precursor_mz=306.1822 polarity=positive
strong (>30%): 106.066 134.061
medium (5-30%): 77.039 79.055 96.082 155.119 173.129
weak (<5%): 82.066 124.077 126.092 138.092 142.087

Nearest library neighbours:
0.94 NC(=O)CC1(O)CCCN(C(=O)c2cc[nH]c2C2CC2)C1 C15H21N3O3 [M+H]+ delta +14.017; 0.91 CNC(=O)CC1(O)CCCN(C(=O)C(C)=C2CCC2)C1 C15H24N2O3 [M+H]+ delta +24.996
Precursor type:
[M+H]+
Which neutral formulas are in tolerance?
C16H23N3O3 (+3.2 ppm), C16H26ClF2N (+9.0 ppm), C13H24F5NO (-9.4 ppm), C21H23NO (-10.0 ppm); 17 CHNOPSFCl formulas within 10 ppm
Molecular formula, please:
C16H23N3O3
Looking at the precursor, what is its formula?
C16H24N3O3+
Identify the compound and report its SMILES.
C1CC1c1[nH]ccc1C(=O)N1CCCC(O)(CC(=O)NC)C1
Instrument:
Bruker timsTOF Pro 2
Collision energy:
40 eV
